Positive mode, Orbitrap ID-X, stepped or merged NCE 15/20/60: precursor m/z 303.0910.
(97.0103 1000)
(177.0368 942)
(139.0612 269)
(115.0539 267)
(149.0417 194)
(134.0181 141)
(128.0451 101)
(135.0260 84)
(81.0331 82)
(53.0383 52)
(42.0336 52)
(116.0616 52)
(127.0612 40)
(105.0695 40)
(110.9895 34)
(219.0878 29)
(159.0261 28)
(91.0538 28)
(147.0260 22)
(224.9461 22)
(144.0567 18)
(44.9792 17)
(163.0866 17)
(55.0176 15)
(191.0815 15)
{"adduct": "[M+H]+", "neutral_mass": "302.0837", "formula": "C14H14N4O2S", "groups": "amide; furan; thiophene", "smiles": "Cn1cc(C(=O)N(Cc2ccoc2)Cc2cccs2)nn1"}
